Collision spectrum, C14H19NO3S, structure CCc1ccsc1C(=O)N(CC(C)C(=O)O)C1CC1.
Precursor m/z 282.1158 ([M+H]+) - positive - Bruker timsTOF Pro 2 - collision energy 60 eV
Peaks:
DOMINANT | 77.0395	96.0031	97.0112	111.0262	121.0110	139.0215
INTERMEDIATE | 68.9788	77.0468	97.0164	110.9887	123.9964
MINOR | 110.0170
